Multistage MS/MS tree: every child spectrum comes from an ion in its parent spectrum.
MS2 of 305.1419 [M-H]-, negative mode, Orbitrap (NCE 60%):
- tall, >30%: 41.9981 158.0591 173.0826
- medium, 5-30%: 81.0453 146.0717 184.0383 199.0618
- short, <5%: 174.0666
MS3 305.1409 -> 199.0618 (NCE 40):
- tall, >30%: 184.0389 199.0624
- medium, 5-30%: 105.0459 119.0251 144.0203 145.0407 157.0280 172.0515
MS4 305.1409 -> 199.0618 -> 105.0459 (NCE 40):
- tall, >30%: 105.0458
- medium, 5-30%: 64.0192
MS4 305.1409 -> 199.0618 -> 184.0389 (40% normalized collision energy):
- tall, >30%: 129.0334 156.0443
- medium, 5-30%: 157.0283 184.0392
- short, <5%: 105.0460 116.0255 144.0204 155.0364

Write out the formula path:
C18H17N4O- -(C8H10)-> C10H7N4O- -(C4H2N2O)-> C6H5N2-
C18H17N4O- -(C8H10)-> C10H7N4O- -(CH3)-> C9H4N4O-
1. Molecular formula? C18H18N4O
2. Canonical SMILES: Cc1ccc(C)c(C(=O)Nc2ccc(-n3ccnc3C)nc2)c1
